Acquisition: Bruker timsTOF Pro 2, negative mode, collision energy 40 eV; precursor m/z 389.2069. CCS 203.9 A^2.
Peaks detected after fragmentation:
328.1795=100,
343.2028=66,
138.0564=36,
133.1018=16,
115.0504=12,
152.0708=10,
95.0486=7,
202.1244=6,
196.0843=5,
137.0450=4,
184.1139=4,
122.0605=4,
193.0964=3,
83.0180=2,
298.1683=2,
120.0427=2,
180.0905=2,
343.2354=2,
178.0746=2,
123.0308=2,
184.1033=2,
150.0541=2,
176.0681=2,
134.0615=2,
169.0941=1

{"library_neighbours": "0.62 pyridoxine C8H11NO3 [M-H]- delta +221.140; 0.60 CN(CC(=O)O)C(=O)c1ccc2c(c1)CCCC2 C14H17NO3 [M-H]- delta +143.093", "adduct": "[M+HCOO]-", "formula": "C20H28N2O3", "fragments": "343.2028 C20H27N2O3-, 328.1795 C19H24N2O3-, 138.0564 C7H8NO2-", "groups": "amide; alcohol; secondary amine; benzene ring; furan", "smiles": "C(CO)(CNC(=O)c1cc(C)oc1C)NCc1c(C)cc(C)cc1C"}
